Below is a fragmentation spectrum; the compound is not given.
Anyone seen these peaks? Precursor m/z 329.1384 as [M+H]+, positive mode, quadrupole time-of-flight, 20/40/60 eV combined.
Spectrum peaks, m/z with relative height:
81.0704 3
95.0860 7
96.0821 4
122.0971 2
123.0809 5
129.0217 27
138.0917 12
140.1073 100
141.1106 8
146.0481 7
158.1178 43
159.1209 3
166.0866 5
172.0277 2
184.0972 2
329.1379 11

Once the [M+H]+ adduct is accounted for, M = 329.1384 - 1.0073 = 328.1311 Da.
Of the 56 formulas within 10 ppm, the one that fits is C14H21ClN4O3 (+2.8 ppm, RDBE 6).
Reading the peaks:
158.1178 C8H16NO2+, loss of C6H6ClN3O
140.1073 C8H14NO+, loss of C6H8ClN3O2
138.0917 C8H12NO+, loss of C6H10ClN3O2
129.0217 C5H6ClN2+, loss of C9H16N2O3
95.0860 C7H11+, loss of C7H11ClN4O3
Assign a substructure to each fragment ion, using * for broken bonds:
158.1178 *N1CCCCC1CCC(=O)O
129.0217 *Cc1nn(C)cc1Cl
It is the C14H21ClN4O3 compound drawn as Cn1cc(Cl)c(CNC(=O)N2CCCCC2CCC(=O)O)n1.
